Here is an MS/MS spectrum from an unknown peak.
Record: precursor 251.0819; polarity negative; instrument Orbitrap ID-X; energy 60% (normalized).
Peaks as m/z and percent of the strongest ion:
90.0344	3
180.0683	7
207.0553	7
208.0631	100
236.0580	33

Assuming [M-H]-, subtracting the adduct gives 251.0819 + 1.0073 = 252.0892 Da for the neutral.
Entry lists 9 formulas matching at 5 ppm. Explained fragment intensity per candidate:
C7H13F5N2O2 -2.2 ppm, 93%
C15H12N2O2 -2.8 ppm, 100%
C6H14FN6O2P -3.2 ppm, 100%
C8H9FN8O +3.3 ppm, 78%
C7H14ClFN6O -3.9 ppm, 93%
Coverage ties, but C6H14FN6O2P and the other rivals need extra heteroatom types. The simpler C15H12N2O2 is right (-2.8 ppm; RDBE 11).
The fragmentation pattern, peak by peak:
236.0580 C14H8N2O2-, loss of a methyl radical (CH3)
208.0631 C13H8N2O-, loss of C2H3O
207.0553 C13H7N2O-, loss of C2H4O
Confirmed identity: 2-(3-methoxyphenyl)quinazolin-4(3H)-one, C15H12N2O2, COc1cccc(-c2nc(=O)c3ccccc3[nH]2)c1
